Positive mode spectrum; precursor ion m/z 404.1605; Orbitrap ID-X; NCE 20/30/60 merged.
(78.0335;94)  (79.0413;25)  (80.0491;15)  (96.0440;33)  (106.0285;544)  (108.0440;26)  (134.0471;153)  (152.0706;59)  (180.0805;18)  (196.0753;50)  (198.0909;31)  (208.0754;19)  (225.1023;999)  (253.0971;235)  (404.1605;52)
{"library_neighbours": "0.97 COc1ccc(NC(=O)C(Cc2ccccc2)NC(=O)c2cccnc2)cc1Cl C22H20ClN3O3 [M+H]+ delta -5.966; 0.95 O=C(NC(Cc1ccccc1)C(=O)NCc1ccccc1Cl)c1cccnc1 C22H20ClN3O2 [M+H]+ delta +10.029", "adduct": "[M+H]+", "neutral_mass": "403.1532", "formula": "C23H21N3O4", "fragments": "253.0971 C15H13N2O2+, 225.1023 C14H13N2O+, 134.0471 C7H6N2O+, 106.0285 C6H4NO+, 78.0335 C5H4N+", "smiles": "O=C(NC(Cc1ccccc1)C(=O)Nc1ccc2c(c1)OCCO2)c1cccnc1"}
